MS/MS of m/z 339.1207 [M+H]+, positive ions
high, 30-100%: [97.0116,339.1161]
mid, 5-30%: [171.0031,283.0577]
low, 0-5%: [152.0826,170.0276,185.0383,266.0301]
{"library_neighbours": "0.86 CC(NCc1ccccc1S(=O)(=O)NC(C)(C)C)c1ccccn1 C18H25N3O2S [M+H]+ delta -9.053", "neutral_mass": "338.1123", "formula": "C16H22N2O2S2", "smiles": "c1ccsc1CNCc1ccccc1S(=O)(=O)NC(C)(C)C", "instrument": "Bruker timsTOF Pro 2", "collision_energy": "20 eV"}
